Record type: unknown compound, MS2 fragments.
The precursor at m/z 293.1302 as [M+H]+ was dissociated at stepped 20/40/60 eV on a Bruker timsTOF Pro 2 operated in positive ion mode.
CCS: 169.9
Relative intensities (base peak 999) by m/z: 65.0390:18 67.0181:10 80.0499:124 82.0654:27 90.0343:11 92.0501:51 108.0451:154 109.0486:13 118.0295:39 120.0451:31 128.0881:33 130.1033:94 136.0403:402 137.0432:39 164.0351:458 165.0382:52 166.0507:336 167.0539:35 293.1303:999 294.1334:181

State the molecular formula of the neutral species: C15H17FN2O3
Translate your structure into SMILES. C1C2CCC2(CF)CN1C(=O)c1cc(C(=O)O)cnc1C
